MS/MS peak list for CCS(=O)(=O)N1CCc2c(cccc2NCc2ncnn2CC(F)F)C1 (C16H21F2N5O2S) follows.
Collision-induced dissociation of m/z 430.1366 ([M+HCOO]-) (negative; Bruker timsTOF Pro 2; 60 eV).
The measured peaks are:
m/z (Th):
63.9627; 65.0149; 85.0210; 93.0027; 108.0139; 263.0843; 263.0874
Abund:
49; 5; 84; 100; 56; 6; 3
